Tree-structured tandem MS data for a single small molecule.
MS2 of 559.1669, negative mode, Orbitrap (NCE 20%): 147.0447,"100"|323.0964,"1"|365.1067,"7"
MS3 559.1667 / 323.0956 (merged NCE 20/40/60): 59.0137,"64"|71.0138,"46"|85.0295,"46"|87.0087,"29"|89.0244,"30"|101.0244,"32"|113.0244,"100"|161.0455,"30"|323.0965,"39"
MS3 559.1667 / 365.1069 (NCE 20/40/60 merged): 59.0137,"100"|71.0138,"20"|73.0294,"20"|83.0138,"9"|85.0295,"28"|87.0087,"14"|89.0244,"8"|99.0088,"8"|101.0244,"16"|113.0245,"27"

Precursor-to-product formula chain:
C24H31O15-, minus C10H10O4 gives C14H21O11-
Question: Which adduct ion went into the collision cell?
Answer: [M+HCOO]-
Question: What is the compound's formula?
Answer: C23H30O13
Question: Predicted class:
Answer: Phenylpropanoids and polyketides > Cinnamic acids and derivatives > Cinnamic acid esters
Question: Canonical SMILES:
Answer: CC(=O)OCC1OC(OC2(CO)OC(CO)C(OC(=O)C=Cc3ccccc3)C2O)C(O)C(O)C1O
